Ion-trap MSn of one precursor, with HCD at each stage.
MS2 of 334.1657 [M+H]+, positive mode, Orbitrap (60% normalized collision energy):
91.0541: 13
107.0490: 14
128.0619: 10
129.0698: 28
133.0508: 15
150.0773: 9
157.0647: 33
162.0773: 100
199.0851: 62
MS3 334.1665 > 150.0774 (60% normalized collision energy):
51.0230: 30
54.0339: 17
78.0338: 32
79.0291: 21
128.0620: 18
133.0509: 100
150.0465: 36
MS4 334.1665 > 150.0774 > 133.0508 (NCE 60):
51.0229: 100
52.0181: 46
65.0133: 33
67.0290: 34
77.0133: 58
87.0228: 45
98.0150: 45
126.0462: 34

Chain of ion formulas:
C19H20N5O+ -(C13H12O)-> C6H8N5+ -(H3N)-> C6H5N4+
Formula	C19H19N5O
Smiles	C12(C=Cc3ccccc3O1)CCCN(c1ncnc3c1cnn3C)C2
